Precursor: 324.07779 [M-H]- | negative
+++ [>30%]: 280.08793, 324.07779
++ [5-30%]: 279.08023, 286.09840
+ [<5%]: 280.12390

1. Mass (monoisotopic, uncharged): 325.0851
2. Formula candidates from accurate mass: C20H11N3O2 (-0.2 ppm), C12H21ClNO5P (+1.5 ppm), C17H15ClF3N (+1.7 ppm), C17H12FN3O3 (-3.7 ppm); 33 CHNOPSFCl formulas within 5 ppm
3. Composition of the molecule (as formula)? C20H11N3O2
4. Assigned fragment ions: 280.08793 C19H10N3-, 279.08023 C19H9N3-
5. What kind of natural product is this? Alkaloids / Tryptophan alkaloids / Carbazole alkaloids
6. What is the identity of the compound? arcyriaflavin a
7. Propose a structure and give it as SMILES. O=C1NC(=O)c2c1c1c3ccccc3[nH]c1c1[nH]c3ccccc3c21
8. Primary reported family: Enteridiidae
9. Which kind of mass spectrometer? Orbitrap ID-X
10. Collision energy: stepped or merged NCE 20/60
